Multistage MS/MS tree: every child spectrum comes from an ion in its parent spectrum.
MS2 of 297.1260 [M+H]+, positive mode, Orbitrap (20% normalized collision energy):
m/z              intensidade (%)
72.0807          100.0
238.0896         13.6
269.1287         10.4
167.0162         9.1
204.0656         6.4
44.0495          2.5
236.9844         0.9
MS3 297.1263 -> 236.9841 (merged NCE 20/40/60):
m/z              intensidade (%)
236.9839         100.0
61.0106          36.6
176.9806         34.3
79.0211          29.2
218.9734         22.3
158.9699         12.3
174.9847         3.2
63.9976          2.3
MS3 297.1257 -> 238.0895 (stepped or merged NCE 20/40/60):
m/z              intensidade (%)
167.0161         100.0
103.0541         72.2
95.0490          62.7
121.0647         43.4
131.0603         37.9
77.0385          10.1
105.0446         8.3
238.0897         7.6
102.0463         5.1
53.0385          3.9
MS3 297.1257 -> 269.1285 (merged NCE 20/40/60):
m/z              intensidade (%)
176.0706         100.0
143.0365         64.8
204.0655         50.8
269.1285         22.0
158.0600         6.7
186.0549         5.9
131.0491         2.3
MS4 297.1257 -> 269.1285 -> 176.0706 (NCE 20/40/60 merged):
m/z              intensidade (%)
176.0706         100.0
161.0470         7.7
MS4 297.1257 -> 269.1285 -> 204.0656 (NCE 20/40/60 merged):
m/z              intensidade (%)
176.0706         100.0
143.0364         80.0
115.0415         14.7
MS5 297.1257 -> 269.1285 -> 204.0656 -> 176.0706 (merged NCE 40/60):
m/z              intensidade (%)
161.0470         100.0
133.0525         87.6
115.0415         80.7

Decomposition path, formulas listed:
C14H21N2O3S+ -(C2H5NO)-> C12H16NO2S+
Q: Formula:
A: C14H20N2O3S
Q: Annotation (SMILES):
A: C(=O)(CN(CCC)S(=O)(=O)c1ccc(C=C)cc1)NC
